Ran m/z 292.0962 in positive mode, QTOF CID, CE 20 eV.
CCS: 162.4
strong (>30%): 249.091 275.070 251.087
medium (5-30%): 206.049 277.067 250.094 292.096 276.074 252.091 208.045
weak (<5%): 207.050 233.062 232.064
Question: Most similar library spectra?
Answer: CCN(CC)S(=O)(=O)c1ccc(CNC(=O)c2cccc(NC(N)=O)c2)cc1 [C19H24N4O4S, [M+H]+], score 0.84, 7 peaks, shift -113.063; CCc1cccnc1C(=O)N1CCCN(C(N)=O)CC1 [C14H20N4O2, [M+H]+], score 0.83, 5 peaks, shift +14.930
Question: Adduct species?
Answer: [M+H]+
Question: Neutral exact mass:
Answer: 291.0887
Question: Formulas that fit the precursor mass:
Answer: C13H14ClN5O (+0.8 ppm), C9H19ClFNO6 (+1.5 ppm), C11H19ClN3O2P (-4.9 ppm); 41 CHNOPSFCl formulas within 10 ppm
Question: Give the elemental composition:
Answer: C13H14ClN5O
Question: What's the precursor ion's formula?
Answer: C13H15ClN5O+
Question: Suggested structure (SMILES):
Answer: NC(=O)N1CCN(c2cnc3cc(Cl)ccc3n2)CC1
